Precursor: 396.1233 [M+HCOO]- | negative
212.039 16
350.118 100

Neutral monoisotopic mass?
351.1253
Which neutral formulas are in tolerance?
C16H21N3O4S (-0.5 ppm), C16H27ClFNS2 (-1.9 ppm), C17H22NO5P (+4.4 ppm); 39 CHNOPSFCl formulas within 5 ppm
Which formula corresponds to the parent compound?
C16H21N3O4S
Deduce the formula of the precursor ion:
C17H22N3O6S-
Annotated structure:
CC(=O)Nc1cc(S(=O)(=O)N2CCN(C3CC3)C(=O)C2)ccc1C
Instrument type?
Orbitrap ID-X
Collision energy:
NCE 20%
